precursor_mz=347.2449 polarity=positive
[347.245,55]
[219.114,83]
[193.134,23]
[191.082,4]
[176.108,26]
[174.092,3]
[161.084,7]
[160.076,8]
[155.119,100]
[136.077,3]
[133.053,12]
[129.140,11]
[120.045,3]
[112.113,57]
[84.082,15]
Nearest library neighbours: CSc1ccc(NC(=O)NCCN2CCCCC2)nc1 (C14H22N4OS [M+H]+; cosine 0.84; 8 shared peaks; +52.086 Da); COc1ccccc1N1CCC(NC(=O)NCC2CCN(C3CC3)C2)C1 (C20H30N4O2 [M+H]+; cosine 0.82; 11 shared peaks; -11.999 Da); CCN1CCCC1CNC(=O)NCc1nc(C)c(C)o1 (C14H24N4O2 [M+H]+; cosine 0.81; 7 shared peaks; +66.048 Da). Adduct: [M+H]+. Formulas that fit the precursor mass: C12H30N10S (+0.2 ppm), C19H30N4O2 (+2.2 ppm), C19H38OS2 (+3.5 ppm), C18H34O6 (+6.0 ppm); 18 CHNOPSFCl formulas within 10 ppm. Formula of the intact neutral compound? C19H30N4O2. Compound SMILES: c1(OC)ccccc1N1CCC(NC(=O)NC2CCCN(CC)C2)C1. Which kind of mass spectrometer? Bruker timsTOF Pro 2. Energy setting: 20/40/60 eV combined. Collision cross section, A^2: 189.5.
